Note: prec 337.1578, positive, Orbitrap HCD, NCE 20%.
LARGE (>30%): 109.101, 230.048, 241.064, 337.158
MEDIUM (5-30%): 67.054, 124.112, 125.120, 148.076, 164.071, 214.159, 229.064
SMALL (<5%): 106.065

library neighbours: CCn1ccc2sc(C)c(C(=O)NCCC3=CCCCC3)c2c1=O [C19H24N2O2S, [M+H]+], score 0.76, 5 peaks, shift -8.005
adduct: [M+H]+
candidate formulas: C16H26ClFO4 (+0.5 ppm), C17H24N2O3S (-0.7 ppm), C17H22ClFN4 (-3.5 ppm), C14H25FN2O4S (-4.1 ppm); 24 CHNOPSFCl formulas within 5 ppm
formula: C17H24N2O3S
precursor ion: C17H25N2O3S+
groups: amide, sulfonamide, benzene ring
smiles: S(=O)(=O)(c1ccc(CNC(C)=O)cc1)N1CC2(CCCCC2)C1
